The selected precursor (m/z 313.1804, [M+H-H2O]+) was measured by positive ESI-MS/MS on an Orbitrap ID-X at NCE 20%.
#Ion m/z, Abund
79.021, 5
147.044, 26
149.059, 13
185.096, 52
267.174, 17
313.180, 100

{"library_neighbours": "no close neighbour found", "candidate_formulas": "C13H26N6O2S (-0.3 ppm), C15H29F3O2S (-1.1 ppm), C20H26O4 (+1.8 ppm), C8H21F3N10O (-4.5 ppm); 17 CHNOPSFCl formulas within 5 ppm", "formula": "C20H26O4", "precursor_ion": "C20H25O3+", "fragments": "267.174 C19H23O+, 185.096 C13H13O+, 147.044 C9H7O2+", "neutral_losses": "CH2O2 (formic acid (or H2O + CO)) to 267.174", "class": "Diterpenoids", "smiles": "CC(C)(O)c1ccc2c(c1)C(=O)CC1C(C)(C(=O)O)CCCC21C", "name": "15-Hydroxy-7-oxodehydroabietic acid"}
